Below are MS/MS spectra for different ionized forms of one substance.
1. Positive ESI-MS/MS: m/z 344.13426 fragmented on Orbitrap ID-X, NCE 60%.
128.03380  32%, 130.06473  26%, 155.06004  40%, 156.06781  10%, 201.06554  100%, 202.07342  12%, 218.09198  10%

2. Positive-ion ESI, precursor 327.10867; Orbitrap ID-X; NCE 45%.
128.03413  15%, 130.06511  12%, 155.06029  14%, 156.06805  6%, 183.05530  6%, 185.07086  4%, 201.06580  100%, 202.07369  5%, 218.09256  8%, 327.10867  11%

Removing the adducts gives 326.1004 from 344.13426 as [M+NH4]+, 326.1014 from 327.10867 as [M+H]+.
1. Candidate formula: C16H14N4O4
2. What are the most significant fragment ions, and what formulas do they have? from the [M+H]+ precursor, 218.09256 C11H12N3O2+; 201.06580 C11H9N2O2+; 183.05530 C11H7N2O+; 156.06805 C10H8N2+; 155.06029 C10H7N2+
3. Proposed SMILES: Cc1ocnc1C(=O)NCc1cccc(-n2ccc(C(=O)O)n2)c1
